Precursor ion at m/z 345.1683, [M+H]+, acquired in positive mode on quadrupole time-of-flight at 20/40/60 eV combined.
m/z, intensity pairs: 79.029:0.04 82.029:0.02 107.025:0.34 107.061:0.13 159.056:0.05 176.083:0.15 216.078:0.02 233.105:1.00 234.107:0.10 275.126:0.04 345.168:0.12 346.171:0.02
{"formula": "C16H20N6O3", "smiles": "CC(C)c1nc(C2CCCN2c2c(C#N)c(=O)n(C)c(=O)n2C)no1"}
